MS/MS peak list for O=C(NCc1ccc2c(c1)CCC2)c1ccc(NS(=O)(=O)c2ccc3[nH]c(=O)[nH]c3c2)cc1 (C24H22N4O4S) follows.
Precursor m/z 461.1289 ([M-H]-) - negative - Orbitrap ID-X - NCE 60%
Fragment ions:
132.033 (100), 148.028 (42), 133.040 (27), 92.050 (19), 265.135 (17), 223.075 (10), 224.083 (9), 131.025 (9)
